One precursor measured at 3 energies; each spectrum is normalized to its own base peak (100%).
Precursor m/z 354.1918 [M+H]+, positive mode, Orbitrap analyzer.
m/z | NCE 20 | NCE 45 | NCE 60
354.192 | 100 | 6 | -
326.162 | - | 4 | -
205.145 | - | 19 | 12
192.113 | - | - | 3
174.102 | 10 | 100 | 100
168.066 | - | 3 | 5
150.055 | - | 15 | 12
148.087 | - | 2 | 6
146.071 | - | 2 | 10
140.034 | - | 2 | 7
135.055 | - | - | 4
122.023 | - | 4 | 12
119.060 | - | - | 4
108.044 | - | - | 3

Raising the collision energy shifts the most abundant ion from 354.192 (C19H24N5O2+) to 174.102 (C10H12N3+).
What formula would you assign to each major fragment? 205.145 C11H17N4+; 174.102 C10H12N3+; 122.023 C6H4NO2+. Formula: C19H23N5O2. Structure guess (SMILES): c12cc(N3CC(N(C)C(=O)c4cccnc4OCC)C3)nnc1CCC2.
